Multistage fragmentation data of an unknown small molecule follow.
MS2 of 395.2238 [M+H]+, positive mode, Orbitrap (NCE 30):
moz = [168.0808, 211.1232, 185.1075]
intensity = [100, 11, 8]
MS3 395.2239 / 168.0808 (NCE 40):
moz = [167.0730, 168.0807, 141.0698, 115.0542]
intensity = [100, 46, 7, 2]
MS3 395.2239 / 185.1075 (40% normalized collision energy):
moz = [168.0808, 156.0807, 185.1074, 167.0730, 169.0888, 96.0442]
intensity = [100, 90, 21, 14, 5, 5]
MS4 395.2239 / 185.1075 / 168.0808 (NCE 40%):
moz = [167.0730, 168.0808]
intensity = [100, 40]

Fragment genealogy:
C26H27N4+, minus C14H17N3 gives C12H10N+
C26H27N4+, minus C14H14N2 gives C12H13N2+, minus H3N gives C12H10N+
Neutral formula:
C26H26N4
Report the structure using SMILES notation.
c1ccnc(-c2ccc(CNCCNCc3ccc(-c4ccccn4)cc3)cc2)c1
